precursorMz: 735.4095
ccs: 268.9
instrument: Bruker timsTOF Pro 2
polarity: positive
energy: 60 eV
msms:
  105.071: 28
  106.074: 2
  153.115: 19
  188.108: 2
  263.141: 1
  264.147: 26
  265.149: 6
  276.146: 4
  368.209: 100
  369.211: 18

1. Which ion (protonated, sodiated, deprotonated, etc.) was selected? [2M+H]+
2. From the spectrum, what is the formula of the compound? C20H25N5O2
3. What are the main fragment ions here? 368.209 C20H26N5O2+; 276.146 C13H18N5O2+; 264.147 C12H18N5O2+; 153.115 C7H13N4+; 105.071 C8H9+
4. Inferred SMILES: N1(Cc2ccc(C)cc2)C(=O)CCC1C(=O)NCc1nnc2n1CCCC2
